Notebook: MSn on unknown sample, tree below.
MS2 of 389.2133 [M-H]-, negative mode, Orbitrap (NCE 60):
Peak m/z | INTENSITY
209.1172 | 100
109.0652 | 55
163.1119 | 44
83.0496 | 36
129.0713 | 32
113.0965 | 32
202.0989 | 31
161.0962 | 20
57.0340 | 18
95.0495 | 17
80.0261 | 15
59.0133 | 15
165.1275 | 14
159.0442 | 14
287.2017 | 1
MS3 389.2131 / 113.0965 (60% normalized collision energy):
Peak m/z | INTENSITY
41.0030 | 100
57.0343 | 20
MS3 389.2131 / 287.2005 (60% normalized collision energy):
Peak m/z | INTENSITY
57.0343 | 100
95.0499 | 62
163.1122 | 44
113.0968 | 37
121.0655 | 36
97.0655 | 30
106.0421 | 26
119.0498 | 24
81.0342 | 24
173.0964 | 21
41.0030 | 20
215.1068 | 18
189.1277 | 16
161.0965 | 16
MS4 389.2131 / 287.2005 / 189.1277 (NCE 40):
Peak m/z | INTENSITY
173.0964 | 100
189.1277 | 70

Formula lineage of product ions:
C20H31F2O5-, minus C13H18F2O4 gives C7H13O-
- Which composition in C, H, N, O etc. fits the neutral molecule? C20H32F2O5
- Tentative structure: CCCCC(F)(F)C(=O)CCC1C(O)CC(=O)C1CCCCCCC(=O)O
- Compound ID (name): Prostan-1-oic acid, 16,16-difluoro-11-hydroxy-9,15-dioxo-, (11alpha)-
